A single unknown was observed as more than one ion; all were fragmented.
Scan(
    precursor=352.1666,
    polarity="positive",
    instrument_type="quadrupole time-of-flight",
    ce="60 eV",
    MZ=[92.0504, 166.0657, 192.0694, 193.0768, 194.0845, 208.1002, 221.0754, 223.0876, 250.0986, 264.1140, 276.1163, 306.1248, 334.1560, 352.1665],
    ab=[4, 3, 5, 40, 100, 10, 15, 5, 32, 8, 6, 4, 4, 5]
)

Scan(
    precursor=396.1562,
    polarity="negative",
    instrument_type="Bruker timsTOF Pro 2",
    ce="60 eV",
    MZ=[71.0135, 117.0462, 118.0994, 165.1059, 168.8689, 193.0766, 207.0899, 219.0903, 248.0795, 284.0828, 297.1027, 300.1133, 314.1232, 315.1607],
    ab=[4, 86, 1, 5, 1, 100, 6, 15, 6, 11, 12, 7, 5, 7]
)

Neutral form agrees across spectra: 351.1593 from 352.1666 as [M+H]+, 351.1580 from 396.1562 as [M+HCOO]-.
Question: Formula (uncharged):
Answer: C20H21N3O3
Question: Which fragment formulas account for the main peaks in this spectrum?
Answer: from the [M+HCOO]- precursor, 300.1133 C19H14N3O-; 297.1027 C20H13N2O-; 284.0828 C18H10N3O-; 193.0766 C13H9N2-; 117.0462 C7H5N2-
Question: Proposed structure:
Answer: O=C(c1ccc(-n2cnc3ccccc32)cc1)N1CCCC(O)(CO)C1
Question: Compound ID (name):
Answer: 1-[4-(1H-1,3-benzodiazol-1-yl)benzoyl]-3-(hydroxymethyl)piperidin-3-ol
